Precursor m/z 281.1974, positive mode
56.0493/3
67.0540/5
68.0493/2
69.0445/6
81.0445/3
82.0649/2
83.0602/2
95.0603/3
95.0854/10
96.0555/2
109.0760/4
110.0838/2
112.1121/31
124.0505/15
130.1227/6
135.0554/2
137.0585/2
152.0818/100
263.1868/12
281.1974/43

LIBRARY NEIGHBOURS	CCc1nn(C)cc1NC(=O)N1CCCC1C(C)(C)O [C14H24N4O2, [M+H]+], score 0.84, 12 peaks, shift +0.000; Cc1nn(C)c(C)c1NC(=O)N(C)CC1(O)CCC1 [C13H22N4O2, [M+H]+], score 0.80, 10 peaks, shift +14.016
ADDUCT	[M+H]+
CANDIDATE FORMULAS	C14H24N4O2 (+0.7 ppm), C11H25FN4O3 (-3.4 ppm), C9H25ClN8 (+3.8 ppm)
FORMULA	C14H24N4O2
FRAGMENTS	152.0818 C7H10N3O+; 124.0505 C5H6N3O+; 112.1121 C7H14N+
SMILES	CCc1nn(C)cc1NC(=O)NCC1(O)CCCCC1
INSTRUMENT	Orbitrap ID-X
COLLISION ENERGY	merged NCE 20/30/60
